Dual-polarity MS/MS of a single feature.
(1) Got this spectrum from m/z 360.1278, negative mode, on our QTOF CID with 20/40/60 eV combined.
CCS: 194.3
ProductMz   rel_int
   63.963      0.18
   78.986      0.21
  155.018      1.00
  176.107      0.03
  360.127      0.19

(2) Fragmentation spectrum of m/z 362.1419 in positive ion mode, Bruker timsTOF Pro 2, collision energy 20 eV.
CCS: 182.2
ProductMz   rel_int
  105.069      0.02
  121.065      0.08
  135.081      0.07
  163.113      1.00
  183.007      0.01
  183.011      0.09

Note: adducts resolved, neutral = 361.1351 from 360.1278 as [M-H]-; 361.1346 from 362.1419 as [M+H]+.
Formula: C19H23NO4S
Fragments: from the [M-H]- precursor, 176.107 C11H14NO-, 155.018 C7H7O2S-, 78.986 CH3O2S-, 63.963 O2S-
Smiles: CCCOc1ccc(CNC(=O)c2ccccc2S(C)(=O)=O)c(C)c1
